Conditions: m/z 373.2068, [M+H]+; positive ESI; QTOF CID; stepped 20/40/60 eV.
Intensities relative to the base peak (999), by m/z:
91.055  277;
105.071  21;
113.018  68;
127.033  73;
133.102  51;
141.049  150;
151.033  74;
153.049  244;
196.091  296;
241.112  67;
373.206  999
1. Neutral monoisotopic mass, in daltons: 372.1984
2. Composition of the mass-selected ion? C20H29N4OS+
3. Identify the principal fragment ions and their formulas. 241.112 C10H17N4OS+; 196.091 C9H14N3S+; 153.049 C7H9N2S+; 151.033 C7H7N2S+; 141.049 C6H9N2S+; 127.033 C5H7N2S+; 113.018 C4H5N2S+; 91.055 C7H7+
4. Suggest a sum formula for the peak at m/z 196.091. C9H14N3S+
5. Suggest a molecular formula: C20H28N4OS
6. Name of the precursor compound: N-(2-methyl-1-phenylpropyl)-2-[4-(1,3-thiazol-2-yl)-1,4-diazepan-1-yl]acetamide
7. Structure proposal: C(NC(=O)CN1CCCN(c2nccs2)CC1)(c1ccccc1)C(C)C
